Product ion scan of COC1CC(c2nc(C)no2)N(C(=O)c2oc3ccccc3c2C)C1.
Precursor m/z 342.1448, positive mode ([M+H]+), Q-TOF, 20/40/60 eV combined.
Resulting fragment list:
159.0451 | 100 (C10H7O2+); 258.1128 | 24 (C15H16NO3+); 103.0548 | 14 (C8H7+); 342.1459 | 7 (C18H20N3O4+)
77.0392 | 4 (C6H5+); 210.0881 | 4 (C9H12N3O3+); 131.0496 | 2 (C9H7O+)
Ion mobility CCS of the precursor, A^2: 177.7
